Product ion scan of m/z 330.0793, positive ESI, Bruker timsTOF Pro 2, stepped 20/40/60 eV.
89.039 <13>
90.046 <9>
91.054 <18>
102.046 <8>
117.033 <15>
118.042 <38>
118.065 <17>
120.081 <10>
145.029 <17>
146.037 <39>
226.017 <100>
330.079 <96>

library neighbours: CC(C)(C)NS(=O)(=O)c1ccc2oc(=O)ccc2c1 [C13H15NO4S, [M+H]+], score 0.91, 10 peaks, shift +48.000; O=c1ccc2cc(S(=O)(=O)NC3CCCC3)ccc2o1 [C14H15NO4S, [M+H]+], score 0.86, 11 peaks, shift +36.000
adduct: [M+H]+
candidate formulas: C17H15NO4S (-0.5 ppm), C12H16ClN5O2S (+2.1 ppm), C10H12FN7O3S (+4.2 ppm), C15H12FN5OS (-8.0 ppm); 73 CHNOPSFCl formulas within 10 ppm
formula: C17H15NO4S
diagnostic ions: 91.054 = benzyl/tropylium
smiles: c1ccc(C(C)NS(=O)(=O)c2ccc3oc(=O)ccc3c2)cc1
